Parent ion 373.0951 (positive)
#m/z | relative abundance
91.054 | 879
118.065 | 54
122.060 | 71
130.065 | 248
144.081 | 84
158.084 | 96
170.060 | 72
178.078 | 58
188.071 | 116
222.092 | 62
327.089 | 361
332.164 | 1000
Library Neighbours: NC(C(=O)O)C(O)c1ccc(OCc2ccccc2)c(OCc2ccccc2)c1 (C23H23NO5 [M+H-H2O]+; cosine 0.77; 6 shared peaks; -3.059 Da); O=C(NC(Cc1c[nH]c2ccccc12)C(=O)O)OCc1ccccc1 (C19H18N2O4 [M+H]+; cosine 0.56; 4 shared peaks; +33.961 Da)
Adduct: [M+H]+
Candidate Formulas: C19H17ClN2O4 (+0.4 ppm), C12H22ClF4O4P (-0.6 ppm), C14H14F2N4O6 (-0.9 ppm), C9H15ClF2N8O4 (+1.4 ppm); 73 CHNOPSFCl formulas within 5 ppm
Formula: C19H17ClN2O4
Precursor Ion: C19H18ClN2O4+
Fragments: 327.089 C18H16ClN2O2+, 130.065 C9H8N+, 91.054 C7H7+
Neutral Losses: CH2O2 (formic acid (or H2O + CO)) to 327.089
Diagnostic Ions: 130.065 = indolylmethyl (quinolinium)
Class: Organic acids and derivatives > Carboxylic acids and derivatives > Amino acids, peptides, and analogues
Smiles: O=C(COc1ccc(Cl)cc1)NC(Cc1c[nH]c2ccccc12)C(=O)O
Instrument: Orbitrap ID-X
Collision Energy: NCE 15/20/60 merged
